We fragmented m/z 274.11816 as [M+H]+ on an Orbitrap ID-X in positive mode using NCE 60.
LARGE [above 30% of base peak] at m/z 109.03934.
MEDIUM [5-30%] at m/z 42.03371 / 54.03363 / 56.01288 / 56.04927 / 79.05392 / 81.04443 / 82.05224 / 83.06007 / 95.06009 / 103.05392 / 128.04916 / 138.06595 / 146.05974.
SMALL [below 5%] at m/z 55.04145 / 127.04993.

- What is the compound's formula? C14H15N3O3
- Which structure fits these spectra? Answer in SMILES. Cn1nccc1C(=O)NCC(C(=O)O)c1ccccc1
